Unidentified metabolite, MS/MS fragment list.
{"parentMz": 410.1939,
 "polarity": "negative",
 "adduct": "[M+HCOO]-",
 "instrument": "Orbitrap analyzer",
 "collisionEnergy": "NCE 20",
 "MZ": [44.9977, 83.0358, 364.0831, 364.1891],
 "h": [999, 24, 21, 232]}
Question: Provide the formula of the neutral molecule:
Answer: C19H23N7O
Question: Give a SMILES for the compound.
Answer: c1n[nH]c(C)c1C1CCN(C(=O)Nc2cccc(-c3ncn(C)n3)c2)CC1
